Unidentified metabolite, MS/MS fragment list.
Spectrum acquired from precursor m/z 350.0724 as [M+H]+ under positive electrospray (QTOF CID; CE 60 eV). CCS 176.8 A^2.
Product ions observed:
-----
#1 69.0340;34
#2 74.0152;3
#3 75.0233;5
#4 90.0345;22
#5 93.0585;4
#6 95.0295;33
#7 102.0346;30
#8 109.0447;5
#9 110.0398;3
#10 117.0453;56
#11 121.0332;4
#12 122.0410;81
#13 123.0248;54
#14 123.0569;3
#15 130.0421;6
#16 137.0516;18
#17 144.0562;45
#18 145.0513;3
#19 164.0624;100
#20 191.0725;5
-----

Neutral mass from [M+H]+: 350.0724 - 1.0073 = 349.0651 Da.
Accurate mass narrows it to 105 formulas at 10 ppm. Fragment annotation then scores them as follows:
C22H8FN3O 0.0 ppm, 100%
C14H9F6N3O +0.4 ppm, 100%
C14H10ClF2N7 -0.9 ppm, 100%
C12H6F3N9O +1.1 ppm, 100%
C14H12FN5O3S +1.8 ppm, 100%
Tie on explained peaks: C14H12FN5O3S vs C22H8FN3O. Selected C14H12FN5O3S at +1.8 ppm, RDBE 11.
MS2 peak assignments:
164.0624 C8H7FN3+, loss of C6H6N2O3S
144.0562 C8H6N3+, loss of C6H7FN2O3S
109.0447 C7H6F+, loss of C7H7N5O3S; fluorobenzyl
95.0295 C6H4F+, loss of C8H9N5O3S
75.0233 C6H3+, loss of C8H10FN5O3S
Cleaved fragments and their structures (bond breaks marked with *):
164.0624 *c1nnc(-c2ccccc2F)[nH]1
144.0562 *c1nnc(-c2ccccc2*)[nH]1
95.0295 *c1ccccc1F
75.0233 *c1ccccc1*
The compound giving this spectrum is 5-cyclopropyl-3-({[5-(2-fluorophenyl)-4H-1,2,4-triazol-3-yl]sulfonyl}methyl)-1,2,4-oxadiazole, C14H12FN5O3S, SMILES O=S(=O)(Cc1noc(C2CC2)n1)c1nnc(-c2ccccc2F)[nH]1.
